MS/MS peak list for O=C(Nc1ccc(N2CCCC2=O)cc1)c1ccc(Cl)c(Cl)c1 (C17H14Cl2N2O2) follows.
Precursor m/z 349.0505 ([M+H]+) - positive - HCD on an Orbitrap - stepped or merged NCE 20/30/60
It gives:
MINOR [up to 5%]: [69.0330 [C4H5O+] 160.0749 [C10H10NO+] 162.9703 331.0392 [C17H13Cl2N2O+]]
MODERATE [5 to 30%]: [175.0860 [C10H11N2O+]]
MAJOR [over 30%]: [172.9548 [C7H3Cl2O+] 349.0496 [C17H15Cl2N2O2+]]
